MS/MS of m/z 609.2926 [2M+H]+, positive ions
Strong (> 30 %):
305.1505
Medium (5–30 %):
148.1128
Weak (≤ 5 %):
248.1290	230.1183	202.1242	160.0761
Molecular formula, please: C16H20N2O4
Inferred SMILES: Cc1cc(C)c(N2CC(C(=O)NCC(=O)O)CC2=O)c(C)c1
MS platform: Bruker timsTOF Pro 2
Which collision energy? stepped 20/40/60 eV
Collision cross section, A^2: 231.3
